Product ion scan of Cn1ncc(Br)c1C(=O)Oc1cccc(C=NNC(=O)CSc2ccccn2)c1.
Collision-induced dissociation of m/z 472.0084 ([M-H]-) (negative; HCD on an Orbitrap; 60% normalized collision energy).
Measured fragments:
high [>30%]: 78.9181,110.0061
mid [5-30%]: 93.0449,118.0288,89.0236
low [<5%]: 72.9748 [C2HOS-]
